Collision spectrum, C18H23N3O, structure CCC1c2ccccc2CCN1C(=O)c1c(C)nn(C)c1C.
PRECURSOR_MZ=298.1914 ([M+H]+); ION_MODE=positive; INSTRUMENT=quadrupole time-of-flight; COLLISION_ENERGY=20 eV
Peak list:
strong (>30%): 137.0714 188.1075 298.1920
medium (5-30%): 145.1015
weak (<5%): 111.0920 132.0810
Ion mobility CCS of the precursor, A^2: 170.4
